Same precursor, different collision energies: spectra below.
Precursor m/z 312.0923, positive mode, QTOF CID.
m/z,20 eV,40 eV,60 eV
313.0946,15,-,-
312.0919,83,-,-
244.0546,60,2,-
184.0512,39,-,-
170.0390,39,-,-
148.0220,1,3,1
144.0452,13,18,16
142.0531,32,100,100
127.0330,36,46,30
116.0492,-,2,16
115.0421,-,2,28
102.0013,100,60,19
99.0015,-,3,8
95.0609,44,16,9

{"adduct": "[M+H]+", "fragments": "244.0546 C12H10N3OS+, 184.0512 C10H6N3O+, 127.0330 C5H7N2S+, 116.0492 C8H6N+, 115.0421 C8H5N+, 95.0609 C5H7N2+", "formula": "C15H13N5OS", "smiles": "c1ccc2c(-c3nnc(SCCn4cccn4)o3)c[nH]c2c1"}
